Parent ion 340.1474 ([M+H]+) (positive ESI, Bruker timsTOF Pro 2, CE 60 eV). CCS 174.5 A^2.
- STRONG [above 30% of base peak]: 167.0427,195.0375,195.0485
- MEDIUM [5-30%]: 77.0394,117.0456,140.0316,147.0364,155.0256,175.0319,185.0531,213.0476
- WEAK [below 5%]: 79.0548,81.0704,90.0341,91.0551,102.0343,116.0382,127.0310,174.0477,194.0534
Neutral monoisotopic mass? 339.1394
What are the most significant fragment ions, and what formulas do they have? 195.0375 C9H5F2N2O+; 167.0427 C8H5F2N2+; 81.0704 C6H9+
Determine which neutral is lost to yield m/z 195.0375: C7H15NO2
Give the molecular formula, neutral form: C16H19F2N3O3
How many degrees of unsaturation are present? 8
Connectivity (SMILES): N(C(=O)c1cccc2[nH]c(C(F)F)nc12)C1(CCO)CCOCC1
